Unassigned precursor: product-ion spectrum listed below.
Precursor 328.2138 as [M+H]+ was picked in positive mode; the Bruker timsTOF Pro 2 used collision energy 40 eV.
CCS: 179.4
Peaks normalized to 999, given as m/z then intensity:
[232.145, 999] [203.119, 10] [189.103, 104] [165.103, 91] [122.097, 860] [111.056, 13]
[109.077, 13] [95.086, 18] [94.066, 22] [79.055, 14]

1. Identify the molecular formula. C18H25N5O
2. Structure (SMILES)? Cn1nccc1CCN1CC2CCCC2(c2nnc(C3CC3)o2)C1
